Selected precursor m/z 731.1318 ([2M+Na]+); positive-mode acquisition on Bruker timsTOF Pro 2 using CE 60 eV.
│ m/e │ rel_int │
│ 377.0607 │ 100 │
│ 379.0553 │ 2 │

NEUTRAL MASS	354.0708
FORMULA	C15H18N2O4S2
